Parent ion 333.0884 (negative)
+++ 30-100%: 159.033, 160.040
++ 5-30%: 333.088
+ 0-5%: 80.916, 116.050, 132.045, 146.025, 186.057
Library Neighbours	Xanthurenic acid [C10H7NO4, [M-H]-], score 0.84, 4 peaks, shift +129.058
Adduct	[M-H]-
Formula	C19H14N2O4
Precursor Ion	C19H13N2O4-
Class	Indoles and derivatives / Indolyl carboxylic acids and derivatives
Groups	carboxylic acid, imide, benzene ring, indole
Name	phathalic-anhydride L-tryptophan
Smiles	O=C(O)C(Cc1c[nH]c2ccccc12)N1C(=O)c2ccccc2C1=O
Instrument	Orbitrap ID-X
Collision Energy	stepped or merged NCE 15/20/60
